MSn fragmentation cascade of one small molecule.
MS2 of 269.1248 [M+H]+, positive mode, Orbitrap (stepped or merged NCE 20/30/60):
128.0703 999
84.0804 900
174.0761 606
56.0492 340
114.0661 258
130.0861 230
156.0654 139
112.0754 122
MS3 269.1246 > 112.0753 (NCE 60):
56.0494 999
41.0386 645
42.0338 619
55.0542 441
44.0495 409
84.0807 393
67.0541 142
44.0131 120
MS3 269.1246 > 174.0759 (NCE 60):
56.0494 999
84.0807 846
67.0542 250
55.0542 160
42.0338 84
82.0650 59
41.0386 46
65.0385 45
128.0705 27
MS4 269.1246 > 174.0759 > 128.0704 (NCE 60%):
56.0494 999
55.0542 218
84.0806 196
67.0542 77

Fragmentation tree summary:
C11H17N4O4+ -(C5H7N3O3)-> C6H10NO+
Which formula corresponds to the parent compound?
C11H16N4O4
Molecular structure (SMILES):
Cc1noc(CNC(=O)N2CCCC(C(=O)O)C2)n1
